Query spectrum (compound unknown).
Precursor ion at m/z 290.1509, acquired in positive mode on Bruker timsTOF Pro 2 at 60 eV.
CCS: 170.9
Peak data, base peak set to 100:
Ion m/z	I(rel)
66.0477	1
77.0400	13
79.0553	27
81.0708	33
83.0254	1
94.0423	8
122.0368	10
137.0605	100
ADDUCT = [M+H]+
PRECURSOR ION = C15H20N3O3+
FRAGMENTS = 137.0605 C8H9O2+; 81.0708 C6H9+; 79.0553 C6H7+
FORMULA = C15H19N3O3
SMILES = CCc1oc(C(=O)N2CCC(c3nc(C)no3)C2)cc1C
